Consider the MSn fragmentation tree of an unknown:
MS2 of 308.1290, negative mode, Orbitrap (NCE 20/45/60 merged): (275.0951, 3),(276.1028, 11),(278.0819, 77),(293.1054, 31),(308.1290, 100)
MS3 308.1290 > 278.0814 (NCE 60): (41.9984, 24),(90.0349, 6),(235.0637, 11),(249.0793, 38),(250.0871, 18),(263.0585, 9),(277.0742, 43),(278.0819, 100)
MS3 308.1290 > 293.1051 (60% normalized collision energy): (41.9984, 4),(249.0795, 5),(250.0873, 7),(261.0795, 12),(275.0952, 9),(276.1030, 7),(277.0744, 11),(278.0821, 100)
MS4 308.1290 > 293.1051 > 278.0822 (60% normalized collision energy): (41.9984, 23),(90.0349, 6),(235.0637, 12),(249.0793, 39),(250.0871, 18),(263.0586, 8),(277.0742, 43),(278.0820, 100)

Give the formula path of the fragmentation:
C19H18NO3- -(C2H6)-> C17H12NO3-
C19H18NO3- -(CH3)-> C18H15NO3- -(CH3)-> C17H12NO3-
Adduct: [M-H]-
Formula: C19H19NO3
Smiles: c1cc2c(=O)c(-c3c(C)cc(C)cc3C)c(O)[nH]c2cc1OC
